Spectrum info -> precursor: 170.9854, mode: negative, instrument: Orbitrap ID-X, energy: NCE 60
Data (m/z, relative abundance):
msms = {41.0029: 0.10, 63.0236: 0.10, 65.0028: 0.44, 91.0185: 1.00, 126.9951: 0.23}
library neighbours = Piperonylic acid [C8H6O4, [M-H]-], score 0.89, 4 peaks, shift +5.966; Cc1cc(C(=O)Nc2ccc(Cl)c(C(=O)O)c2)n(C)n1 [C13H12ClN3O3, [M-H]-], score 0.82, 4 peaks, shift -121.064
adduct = [M-H]-
formula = C7H5ClO3
neutral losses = CO2 (carbon dioxide) to 126.9951
class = Benzenoids > Benzene and substituted derivatives > Benzoic acids and derivatives
groups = carboxylic acid; phenol; benzene ring; aryl chloride
name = 4-Chlorosalicylic acid
smiles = O=C(O)c1ccc(Cl)cc1O
